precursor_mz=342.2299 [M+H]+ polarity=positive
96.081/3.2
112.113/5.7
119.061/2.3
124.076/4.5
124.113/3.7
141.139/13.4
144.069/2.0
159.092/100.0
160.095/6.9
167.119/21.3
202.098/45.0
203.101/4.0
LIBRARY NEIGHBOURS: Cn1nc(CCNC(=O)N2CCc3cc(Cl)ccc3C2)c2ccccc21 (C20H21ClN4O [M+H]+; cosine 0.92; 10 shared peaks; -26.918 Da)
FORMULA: C19H27N5O
FRAGMENTS: 202.098 C11H12N3O+; 167.119 C9H15N2O+; 159.092 C10H11N2+; 141.139 C8H17N2+; 112.113 C7H14N+
SMILES: CN1CCC2(CCN(C(=O)NCCc3nn(C)c4ccccc34)C2)C1
INSTRUMENT: Bruker timsTOF Pro 2
COLLISION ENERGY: 40 eV
CCS: 189.0
